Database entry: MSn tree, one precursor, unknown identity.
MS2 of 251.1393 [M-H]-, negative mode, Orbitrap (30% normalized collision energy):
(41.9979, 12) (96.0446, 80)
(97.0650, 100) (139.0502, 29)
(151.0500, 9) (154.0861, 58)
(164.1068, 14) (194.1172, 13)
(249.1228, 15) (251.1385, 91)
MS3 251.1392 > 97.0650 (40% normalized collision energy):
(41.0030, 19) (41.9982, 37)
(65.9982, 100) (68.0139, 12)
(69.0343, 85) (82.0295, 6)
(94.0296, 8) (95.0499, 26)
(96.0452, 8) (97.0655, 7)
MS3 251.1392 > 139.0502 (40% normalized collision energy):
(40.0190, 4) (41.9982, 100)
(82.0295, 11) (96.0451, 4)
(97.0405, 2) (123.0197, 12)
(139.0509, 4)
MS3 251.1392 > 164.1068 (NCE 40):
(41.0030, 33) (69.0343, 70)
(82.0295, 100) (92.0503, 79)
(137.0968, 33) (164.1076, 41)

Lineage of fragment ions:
C13H19N2O3- -(C7H10N2O2)-> C6H9O-
C13H19N2O3- -(C7H12O)-> C6H7N2O2-
1. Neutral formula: C13H20N2O3
2. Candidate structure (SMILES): Cc1noc(C)c1C(=O)NCC1(CO)CCCC1
